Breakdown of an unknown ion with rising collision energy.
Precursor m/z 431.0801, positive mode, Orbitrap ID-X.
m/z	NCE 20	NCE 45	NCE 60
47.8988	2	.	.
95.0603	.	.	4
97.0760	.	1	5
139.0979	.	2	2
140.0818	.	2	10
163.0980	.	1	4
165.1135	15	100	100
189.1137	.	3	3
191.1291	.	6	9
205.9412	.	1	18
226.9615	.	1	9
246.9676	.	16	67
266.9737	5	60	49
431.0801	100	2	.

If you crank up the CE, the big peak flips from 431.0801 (C16H19BrF3N6+) to 165.1135 (C8H13N4+).
Ion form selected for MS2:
[M+H]+
Dominant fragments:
266.9737 C8H7BrF3N2+, 246.9676 C8H6BrF2N2+, 205.9412 C6H3BrF2N+, 165.1135 C8H13N4+
Provide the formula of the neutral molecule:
C16H18BrF3N6
What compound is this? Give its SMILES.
c1(N(C)C)ccnc(N2CCN(c3ncc(Br)cc3C(F)(F)F)CC2)n1
